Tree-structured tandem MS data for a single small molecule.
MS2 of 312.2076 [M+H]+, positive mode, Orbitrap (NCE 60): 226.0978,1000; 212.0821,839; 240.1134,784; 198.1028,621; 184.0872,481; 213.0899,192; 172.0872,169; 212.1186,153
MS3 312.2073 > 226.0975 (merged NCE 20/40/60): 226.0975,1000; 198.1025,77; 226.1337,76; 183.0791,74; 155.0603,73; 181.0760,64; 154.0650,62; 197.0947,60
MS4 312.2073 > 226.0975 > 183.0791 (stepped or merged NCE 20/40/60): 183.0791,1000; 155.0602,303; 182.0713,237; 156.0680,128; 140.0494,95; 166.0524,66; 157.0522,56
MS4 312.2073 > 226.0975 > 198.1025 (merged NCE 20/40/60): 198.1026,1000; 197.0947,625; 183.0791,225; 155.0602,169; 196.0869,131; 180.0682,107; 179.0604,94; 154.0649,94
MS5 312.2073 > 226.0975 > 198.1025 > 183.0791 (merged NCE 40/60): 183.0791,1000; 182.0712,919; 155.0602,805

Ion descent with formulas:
C19H26N3O+ -(C6H14)-> C13H12N3O+ -(C2H3O)-> C11H9N3+
C19H26N3O+ -(C6H14)-> C13H12N3O+ -(CO)-> C12H12N3+ -(CH3)-> C11H9N3+
Q: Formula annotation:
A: C19H25N3O
Q: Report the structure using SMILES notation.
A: CCCCCc1nc(N)c(C#N)c(-c2ccco2)c1CCCC
